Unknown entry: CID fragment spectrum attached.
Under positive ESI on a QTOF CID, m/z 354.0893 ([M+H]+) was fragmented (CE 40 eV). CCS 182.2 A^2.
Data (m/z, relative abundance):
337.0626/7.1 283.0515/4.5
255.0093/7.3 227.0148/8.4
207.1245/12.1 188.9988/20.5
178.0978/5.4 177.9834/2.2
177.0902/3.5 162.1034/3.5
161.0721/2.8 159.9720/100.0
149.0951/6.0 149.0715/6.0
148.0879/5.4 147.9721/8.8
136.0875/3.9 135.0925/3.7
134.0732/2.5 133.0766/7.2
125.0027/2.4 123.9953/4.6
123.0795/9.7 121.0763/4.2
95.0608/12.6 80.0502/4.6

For [M+H]+ the neutral molecule weighs 354.0893 - 1.0073 = 353.0820.
Only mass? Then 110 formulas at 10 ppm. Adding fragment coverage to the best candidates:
C11H12FN9O2S +0.4 ppm, 100%
C12H16N7O2PS -1.0 ppm, 100%
C15H17Cl2N5O +2.9 ppm, 100%
Parsimony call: C15H17Cl2N5O (+2.9 ppm, RDBE 9) beats C11H12FN9O2S, which covers the fragments equally but needs more heteroatom kinds.
Interpreting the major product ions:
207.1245 C10H15N4O+, loss of C5H3Cl2N
188.9988 C7H7Cl2N2+, loss of C8H11N3O
159.9720 C6H4Cl2N+, loss of C9H14N4O
147.9721 C5H4Cl2N+, loss of C10H14N4O
95.0608 C5H7N2+, loss of C10H11Cl2N3O
Interpreted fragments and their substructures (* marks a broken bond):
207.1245 *CN1CC(C(N)=O)C(c2cnn(C)c2)C1
159.9720 *Cc1ncc(Cl)cc1Cl
147.9721 *c1ncc(Cl)cc1Cl
95.0608 *C(*)c1cnn(C)c1
Record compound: (3R,4S)-1-[(3,5-dichloropyridin-2-yl)methyl]-4-(1-methyl-1H-pyrazol-4-yl)pyrrolidine-3-carboxamide [C15H17Cl2N5O] Cn1cc(C2CN(Cc3ncc(Cl)cc3Cl)CC2C(N)=O)cn1
